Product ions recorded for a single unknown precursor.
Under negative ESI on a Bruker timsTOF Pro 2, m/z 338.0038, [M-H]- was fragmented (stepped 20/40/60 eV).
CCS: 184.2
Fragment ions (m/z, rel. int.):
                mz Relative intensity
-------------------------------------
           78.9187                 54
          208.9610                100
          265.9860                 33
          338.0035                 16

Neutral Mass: 339.0106
Precursor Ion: C14H13BrNO4-
Fragments: 208.9610 C9H6BrO-; 78.9187 Br-
Diagnostic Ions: 78.9187 = bromide
Formula: C14H14BrNO4
Rdbe: 8
Groups: carboxylic acid; amide; benzene ring; furan; aryl bromide
Smiles: Cc1cc(Br)c2oc(C(=O)N(C)CCC(=O)O)cc2c1
